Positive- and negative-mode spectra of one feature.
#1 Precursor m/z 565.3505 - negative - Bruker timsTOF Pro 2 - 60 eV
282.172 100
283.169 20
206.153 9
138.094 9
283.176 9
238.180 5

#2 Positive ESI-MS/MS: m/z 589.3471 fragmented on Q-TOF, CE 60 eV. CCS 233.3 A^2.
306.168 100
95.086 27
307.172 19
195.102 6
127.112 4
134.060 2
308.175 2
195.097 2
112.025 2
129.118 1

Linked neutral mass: 283.1789 from 565.3505 as [2M-H]-, 283.1789 from 589.3471 as [2M+Na]+
- Give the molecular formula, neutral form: C15H25NO4
- Assigned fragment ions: from the [2M-H]- precursor, 282.172 C15H24NO4-; 238.180 C14H24NO2-; 206.153 C13H20NO-; 138.094 C8H12NO-
- SMILES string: O=C(O)C1CCN(C(=O)C2(CCOC)CCCC2)CC1
